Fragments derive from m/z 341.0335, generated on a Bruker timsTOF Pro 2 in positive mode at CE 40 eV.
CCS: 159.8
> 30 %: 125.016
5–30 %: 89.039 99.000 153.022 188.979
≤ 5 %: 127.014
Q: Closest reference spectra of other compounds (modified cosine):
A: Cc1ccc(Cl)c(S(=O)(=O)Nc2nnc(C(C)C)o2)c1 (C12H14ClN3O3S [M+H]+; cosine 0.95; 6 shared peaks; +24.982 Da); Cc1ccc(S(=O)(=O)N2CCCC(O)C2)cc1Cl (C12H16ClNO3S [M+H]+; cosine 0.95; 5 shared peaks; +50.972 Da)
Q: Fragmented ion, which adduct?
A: [M+H]+
Q: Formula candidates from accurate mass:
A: C12H12ClF3N2O2S (+0.6 ppm), C8H10F5N2O5P (+4.3 ppm), C11H10ClN6O3P (+6.4 ppm), C18H10ClFN2S (+7.3 ppm); 132 CHNOPSFCl formulas within 10 ppm
Q: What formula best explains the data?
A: C12H12ClF3N2O2S
Q: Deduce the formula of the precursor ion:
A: C12H13ClF3N2O2S+
Q: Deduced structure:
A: Cc1ccc(Cl)c(S(=O)(=O)N(CCC#N)CC(F)(F)F)c1
